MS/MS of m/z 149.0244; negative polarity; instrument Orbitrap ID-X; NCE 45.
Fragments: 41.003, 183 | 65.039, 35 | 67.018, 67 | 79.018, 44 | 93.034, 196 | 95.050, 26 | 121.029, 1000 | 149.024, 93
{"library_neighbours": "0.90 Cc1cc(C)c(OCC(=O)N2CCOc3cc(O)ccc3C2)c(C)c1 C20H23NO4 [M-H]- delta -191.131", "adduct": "[M-H]-", "formula": "C8H6O3", "fragments": "121.029 C7H5O2-; 93.034 C6H5O-; 79.018 C5H3O-; 65.039 C5H5-; 41.003 C2HO-", "rdbe": "6", "class": "Organoheterocyclic compounds > Benzofurans", "smiles": "c12ccc(O)cc1OCC2=O", "name": "6-hydroxybenzofuran-3(2H)-one"}
